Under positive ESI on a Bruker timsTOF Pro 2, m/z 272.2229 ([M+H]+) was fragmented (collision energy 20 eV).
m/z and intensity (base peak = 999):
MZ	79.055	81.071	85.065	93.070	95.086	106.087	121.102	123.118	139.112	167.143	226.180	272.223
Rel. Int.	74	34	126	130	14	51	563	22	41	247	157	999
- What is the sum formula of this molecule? C15H29NO3
- Give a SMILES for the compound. CCOC1CC(NCC(O)COC)C12CCCCC2
